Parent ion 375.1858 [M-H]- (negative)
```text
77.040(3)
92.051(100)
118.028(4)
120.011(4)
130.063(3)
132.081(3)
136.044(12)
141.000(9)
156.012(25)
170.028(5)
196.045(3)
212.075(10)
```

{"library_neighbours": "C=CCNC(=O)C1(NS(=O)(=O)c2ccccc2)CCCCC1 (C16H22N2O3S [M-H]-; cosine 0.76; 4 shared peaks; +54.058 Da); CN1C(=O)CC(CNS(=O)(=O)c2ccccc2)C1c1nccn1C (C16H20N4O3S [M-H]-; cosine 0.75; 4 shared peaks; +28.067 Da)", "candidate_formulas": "C19H28N4O2S (-0.6 ppm), C16H26F2N4O4 (+2.3 ppm), C15H31ClF2N2O4 (-2.6 ppm), C11H29FN6O5S (+7.1 ppm); 64 CHNOPSFCl formulas within 10 ppm", "formula": "C19H28N4O2S", "smiles": "CN(C)c1ccncc1CNCc1ccccc1S(=O)(=O)NC(C)(C)C", "name": "N-tert-butyl-2-[({[4-(dimethylamino)pyridin-3-yl]methyl}amino)methyl]benzene-1-sulfonamide", "instrument": "Bruker timsTOF Pro 2", "collision_energy": "60 eV", "ccs": "188.6"}
